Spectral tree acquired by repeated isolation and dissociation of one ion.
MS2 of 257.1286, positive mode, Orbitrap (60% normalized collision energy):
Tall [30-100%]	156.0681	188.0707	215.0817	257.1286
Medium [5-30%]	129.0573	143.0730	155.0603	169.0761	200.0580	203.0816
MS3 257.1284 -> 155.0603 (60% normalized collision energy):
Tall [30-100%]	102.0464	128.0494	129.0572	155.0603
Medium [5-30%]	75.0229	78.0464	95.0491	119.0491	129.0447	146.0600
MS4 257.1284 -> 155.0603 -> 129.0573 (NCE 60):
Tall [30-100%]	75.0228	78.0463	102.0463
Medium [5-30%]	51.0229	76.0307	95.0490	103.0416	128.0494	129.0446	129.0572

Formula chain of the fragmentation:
C15H17N2O2+ -(C5H10O2)-> C10H7N2+ -(CN)-> C9H7N+
{"adduct": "[M+H]+", "formula": "C15H16N2O2", "smiles": "COC(=O)c1ccc2nccc(N3CCCC3)c2c1"}
